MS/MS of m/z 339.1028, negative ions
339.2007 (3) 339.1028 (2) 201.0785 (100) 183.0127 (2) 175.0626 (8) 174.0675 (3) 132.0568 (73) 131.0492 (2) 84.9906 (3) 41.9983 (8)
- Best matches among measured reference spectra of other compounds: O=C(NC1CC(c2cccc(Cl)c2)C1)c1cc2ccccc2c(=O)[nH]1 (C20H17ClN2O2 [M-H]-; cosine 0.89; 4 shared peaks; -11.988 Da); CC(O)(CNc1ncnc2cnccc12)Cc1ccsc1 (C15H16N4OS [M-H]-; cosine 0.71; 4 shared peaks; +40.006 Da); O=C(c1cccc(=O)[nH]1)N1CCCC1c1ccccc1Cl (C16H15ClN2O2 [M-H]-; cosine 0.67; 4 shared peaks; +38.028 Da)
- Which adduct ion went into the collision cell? [M-H]-
- Predicted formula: C18H17ClN4O
- Determine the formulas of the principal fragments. 201.0785 C10H9N4O-, 175.0626 C8H7N4O-, 132.0568 C7H6N3-
- Write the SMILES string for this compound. Cc1nc2nccc(C(=O)NC3CC(c4ccc(Cl)cc4)C3)c2[nH]1
- Which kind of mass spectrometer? Orbitrap ID-X
- Collision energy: NCE 45
